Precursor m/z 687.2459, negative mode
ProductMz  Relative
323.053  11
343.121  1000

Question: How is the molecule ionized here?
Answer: [2M-H]-
Question: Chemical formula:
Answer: C20H16N4O2
Question: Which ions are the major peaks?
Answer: 343.121 C20H15N4O2-
Question: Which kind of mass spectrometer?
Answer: Bruker timsTOF Pro 2
Question: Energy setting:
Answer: 20 eV
Question: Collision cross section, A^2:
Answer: 263.9
